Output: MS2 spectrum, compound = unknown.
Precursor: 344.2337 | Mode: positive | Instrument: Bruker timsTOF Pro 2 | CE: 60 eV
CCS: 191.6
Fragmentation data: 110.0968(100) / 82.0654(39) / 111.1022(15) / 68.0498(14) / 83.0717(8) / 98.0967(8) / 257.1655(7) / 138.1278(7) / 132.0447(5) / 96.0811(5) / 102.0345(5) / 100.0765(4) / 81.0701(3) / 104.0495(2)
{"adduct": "[M+H]+", "formula": "C20H29N3O2", "smiles": "N#Cc1ccc(OCCCN2CCC(CN3CCOCC3)CC2)cc1"}
